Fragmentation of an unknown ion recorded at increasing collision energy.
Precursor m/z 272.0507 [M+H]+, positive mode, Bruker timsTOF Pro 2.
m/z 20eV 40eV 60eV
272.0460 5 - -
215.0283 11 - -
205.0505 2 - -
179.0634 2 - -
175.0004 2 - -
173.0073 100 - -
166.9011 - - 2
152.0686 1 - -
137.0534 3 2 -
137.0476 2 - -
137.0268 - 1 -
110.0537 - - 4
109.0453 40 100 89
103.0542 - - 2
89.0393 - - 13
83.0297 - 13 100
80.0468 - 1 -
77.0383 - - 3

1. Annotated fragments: 173.0073 C7H6FO2S+; 109.0453 C7H6F+
2. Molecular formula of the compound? C10H10FN3O3S
3. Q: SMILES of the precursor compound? Cc1nonc1NS(=O)(=O)c1cccc(F)c1C
